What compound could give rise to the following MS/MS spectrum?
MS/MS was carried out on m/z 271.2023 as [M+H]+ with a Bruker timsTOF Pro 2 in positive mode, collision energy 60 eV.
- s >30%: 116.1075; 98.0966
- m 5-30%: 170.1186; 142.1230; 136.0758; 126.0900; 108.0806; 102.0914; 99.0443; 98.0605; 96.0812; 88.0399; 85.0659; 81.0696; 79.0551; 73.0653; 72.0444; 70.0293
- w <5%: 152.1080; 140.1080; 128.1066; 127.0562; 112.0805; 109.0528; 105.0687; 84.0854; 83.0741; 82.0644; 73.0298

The [M+H]+ assignment implies a neutral mass of 271.2023 - 1.0073 = 270.1950 Da.
My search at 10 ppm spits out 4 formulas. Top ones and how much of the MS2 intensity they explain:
C14H26N2O3 +2.5 ppm, 94%
C12H23FN6 -6.7 ppm, 42%
C14H26F4 -7.6 ppm, 0%
C7H23FN8O2 +8.2 ppm, 47%
m/z 170.1186 fits C14H26N2O3 (as C9H16NO2+) and rules out C7H23FN8O2.
Scoring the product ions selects C14H26N2O3 (mass error +2.5 ppm, RDBE 3).
Taking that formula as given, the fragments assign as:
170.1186 C9H16NO2+, loss of C5H11NO
116.1075 C6H14NO+, loss of C8H13NO2
102.0914 C5H12NO+, loss of C9H15NO2
99.0443 C5H7O2+, loss of C9H20N2O
98.0966 C6H12N+, loss of C8H15NO3
73.0653 C4H9O+, loss of C10H18N2O2
70.0293 C3H4NO+, loss of C11H23NO2
Everything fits CC1(C)CN(C(=O)CCNC(=O)C(C)(C)C)CCO1, a C14H26N2O3 molecule.
